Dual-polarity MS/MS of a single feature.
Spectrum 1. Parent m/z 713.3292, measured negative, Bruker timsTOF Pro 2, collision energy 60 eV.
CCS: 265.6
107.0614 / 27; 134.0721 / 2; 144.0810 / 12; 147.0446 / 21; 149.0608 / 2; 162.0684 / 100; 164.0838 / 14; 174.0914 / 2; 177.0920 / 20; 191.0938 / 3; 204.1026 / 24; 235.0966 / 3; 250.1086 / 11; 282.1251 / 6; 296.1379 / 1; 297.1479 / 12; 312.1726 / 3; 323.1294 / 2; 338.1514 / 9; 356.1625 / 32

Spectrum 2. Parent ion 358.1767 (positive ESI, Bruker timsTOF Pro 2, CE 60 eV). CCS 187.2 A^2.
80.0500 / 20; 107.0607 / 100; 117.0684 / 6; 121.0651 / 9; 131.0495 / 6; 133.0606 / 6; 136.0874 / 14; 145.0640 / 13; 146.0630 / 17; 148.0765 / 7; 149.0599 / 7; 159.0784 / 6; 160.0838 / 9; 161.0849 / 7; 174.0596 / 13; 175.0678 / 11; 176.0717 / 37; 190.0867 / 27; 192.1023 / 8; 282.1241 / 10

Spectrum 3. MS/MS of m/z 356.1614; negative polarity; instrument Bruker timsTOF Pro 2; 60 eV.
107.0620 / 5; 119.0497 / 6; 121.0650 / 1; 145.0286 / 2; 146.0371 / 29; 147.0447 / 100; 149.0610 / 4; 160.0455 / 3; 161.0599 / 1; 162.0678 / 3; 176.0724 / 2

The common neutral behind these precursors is 357.1682 from 713.3292 as [2M-H]-, 357.1694 from 358.1767 as [M+H]+, 357.1687 from 356.1614 as [M-H]-.
{"formula": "C19H23N3O4", "fragments": "from the [2M-H]- precursor, 356.1625 C19H22N3O4-, 204.1026 C12H14NO2-, 162.0684 C8H8N3O-, 147.0446 C9H7O2-, 107.0614 C6H7N2-", "smiles": "COc1cc2c(cc1OC)C(CC(=O)O)N(Cc1nccnc1C)CC2"}
